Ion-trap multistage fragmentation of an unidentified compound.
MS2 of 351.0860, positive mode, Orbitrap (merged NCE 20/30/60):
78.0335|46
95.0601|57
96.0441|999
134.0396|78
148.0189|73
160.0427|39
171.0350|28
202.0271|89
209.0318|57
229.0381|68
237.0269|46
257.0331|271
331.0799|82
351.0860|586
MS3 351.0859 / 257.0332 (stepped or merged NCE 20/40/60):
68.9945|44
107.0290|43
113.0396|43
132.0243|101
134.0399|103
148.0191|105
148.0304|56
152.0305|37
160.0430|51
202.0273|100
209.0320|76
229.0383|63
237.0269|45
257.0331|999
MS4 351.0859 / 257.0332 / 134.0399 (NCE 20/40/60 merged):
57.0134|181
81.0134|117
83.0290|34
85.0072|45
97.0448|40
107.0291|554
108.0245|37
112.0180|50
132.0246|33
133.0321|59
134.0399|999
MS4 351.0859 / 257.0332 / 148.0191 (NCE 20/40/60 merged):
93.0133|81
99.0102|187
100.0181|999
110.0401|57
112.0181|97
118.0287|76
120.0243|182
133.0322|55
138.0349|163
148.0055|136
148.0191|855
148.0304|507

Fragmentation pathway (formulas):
C16H11F4N4O+, minus C5H6N2 gives C11H5F4N2O+
Adduct: [M+H]+
Formula: C16H10F4N4O
Smiles: N(C(=O)c1cnn(-c2ccccc2F)c1C(F)(F)F)c1ccncc1
Name: 1-(2-fluorophenyl)-N-(pyridin-4-yl)-5-(trifluoromethyl)-1H-pyrazole-4-carboxamide
